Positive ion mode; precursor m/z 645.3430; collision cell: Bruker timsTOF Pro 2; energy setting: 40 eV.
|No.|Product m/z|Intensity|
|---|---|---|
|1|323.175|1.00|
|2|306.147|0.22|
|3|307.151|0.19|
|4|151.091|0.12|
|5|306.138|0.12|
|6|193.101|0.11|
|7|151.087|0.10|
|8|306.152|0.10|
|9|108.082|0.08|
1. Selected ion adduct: [2M+H]+
2. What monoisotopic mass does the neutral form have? 322.1681
3. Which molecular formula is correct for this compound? C20H22N2O2
4. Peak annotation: 323.175 C20H23N2O2+; 151.087 C8H11N2O+; 108.082 C7H10N+
5. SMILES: c1cccc2c1C(CC(=O)Nc1cccc(C(N)=O)c1C)CCC2
